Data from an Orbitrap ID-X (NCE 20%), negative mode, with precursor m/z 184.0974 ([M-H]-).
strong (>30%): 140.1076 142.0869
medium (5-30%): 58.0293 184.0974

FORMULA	C9H15NO3
SMILES	C(C(=O)O)C1CCCCN1C(C)=O
NAME	1-Acetyl-2-piperidineacetic Acid
